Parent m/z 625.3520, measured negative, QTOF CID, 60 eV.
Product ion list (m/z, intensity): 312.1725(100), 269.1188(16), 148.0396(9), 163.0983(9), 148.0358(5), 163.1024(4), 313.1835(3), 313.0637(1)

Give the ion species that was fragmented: [2M-H]-
Monoisotopic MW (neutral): 313.1790
Elemental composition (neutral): C18H23N3O2
Main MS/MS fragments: 312.1725 C18H22N3O2-; 148.0396 C8H6NO2-
Structure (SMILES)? Cc1cc(O)c(C(C)C)cc1NC(=O)C1CCn2ccnc2C1
